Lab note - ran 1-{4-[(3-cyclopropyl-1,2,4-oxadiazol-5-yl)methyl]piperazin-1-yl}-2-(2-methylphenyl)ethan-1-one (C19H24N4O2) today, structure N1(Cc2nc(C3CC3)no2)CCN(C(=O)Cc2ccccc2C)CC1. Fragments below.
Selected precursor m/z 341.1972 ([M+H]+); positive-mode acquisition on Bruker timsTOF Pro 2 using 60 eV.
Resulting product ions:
(70.0653,10)  (77.0387,9)  (79.0544,9)  (84.0681,4)  (99.0919,17)  (103.0545,7)  (105.0702,100)
